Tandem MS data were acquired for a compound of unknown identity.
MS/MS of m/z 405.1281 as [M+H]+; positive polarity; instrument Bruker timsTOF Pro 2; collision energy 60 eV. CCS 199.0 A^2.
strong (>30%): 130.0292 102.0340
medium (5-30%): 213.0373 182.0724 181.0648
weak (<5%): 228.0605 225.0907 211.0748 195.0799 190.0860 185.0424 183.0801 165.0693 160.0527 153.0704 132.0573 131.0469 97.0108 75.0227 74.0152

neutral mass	404.1195
precursor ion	C23H21N2O3S+
fragments	213.0373 C13H9OS+, 130.0292 C8H4NO+, 102.0340 C7H4N+
formula	C23H20N2O3S
rdbe	15
groups	amide; methoxy; nitrile; benzene ring; thiophene
smiles	COc1cc2c(cc1OC)C(c1cccs1)N(C(=O)c1cccc(C#N)c1)CC2
